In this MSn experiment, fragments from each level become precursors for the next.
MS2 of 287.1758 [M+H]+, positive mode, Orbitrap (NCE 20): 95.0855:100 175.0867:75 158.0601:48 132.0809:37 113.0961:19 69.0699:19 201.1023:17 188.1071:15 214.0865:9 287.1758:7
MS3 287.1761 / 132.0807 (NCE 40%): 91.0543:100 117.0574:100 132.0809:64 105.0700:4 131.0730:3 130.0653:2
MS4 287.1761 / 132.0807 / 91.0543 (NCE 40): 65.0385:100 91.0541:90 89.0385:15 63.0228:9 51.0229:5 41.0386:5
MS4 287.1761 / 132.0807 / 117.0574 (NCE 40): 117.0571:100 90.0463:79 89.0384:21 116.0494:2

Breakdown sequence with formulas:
C17H23N2O2+, minus C8H13NO2 gives C9H10N+, minus C2H3N gives C7H7+
C17H23N2O2+, minus C8H13NO2 gives C9H10N+, minus CH3 gives C8H7N+
formula	C17H22N2O2
smiles	Cn1c(C(=O)NC2CCOC(C)(C)C2)cc2ccccc21
